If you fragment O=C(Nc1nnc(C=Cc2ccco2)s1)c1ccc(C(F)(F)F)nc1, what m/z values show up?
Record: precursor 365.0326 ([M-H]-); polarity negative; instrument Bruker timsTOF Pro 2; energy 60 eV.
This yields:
TALL: 146.022 [C6H3F3N-] / 214.024. MEDIUM: 171.017 [C7H2F3N2-]. SHORT: 68.996 [CF3-] / 76.019 [C5H2N-].
